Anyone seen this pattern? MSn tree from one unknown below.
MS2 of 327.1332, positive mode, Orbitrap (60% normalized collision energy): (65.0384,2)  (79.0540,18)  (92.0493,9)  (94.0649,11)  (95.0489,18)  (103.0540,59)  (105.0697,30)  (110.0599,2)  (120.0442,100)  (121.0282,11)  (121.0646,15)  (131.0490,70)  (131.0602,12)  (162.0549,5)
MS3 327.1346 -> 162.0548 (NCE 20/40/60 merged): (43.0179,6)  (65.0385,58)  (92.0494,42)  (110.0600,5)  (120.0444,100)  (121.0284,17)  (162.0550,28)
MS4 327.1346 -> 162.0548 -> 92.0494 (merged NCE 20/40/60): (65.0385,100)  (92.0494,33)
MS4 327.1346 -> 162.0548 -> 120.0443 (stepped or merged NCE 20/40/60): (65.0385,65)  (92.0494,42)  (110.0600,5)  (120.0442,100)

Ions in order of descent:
C18H19N2O4+ -(C9H11NO2)-> C9H8NO2+ -(C3H2O2)-> C6H6N+
C18H19N2O4+ -(C9H11NO2)-> C9H8NO2+ -(C2H2O)-> C7H6NO+
{"adduct": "[M+H]+", "formula": "C18H18N2O4", "smiles": "c1cc(C(=O)O)ccc1CCNC(=O)c1ccc(NC(C)=O)cc1"}
